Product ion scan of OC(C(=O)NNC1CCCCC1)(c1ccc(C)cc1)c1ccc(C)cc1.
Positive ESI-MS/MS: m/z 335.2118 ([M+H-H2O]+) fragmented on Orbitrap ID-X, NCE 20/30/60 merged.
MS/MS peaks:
mz,intensity,formula
96.0806,534,C6H10N+
120.0806,654,C8H10N+
146.0600,193,C9H8NO+
148.0756,427,C9H10NO+
180.0933,202,C14H12+
195.1170,289,C15H15+
236.1073,194,C16H14NO+
335.2121,999,C22H27N2O+
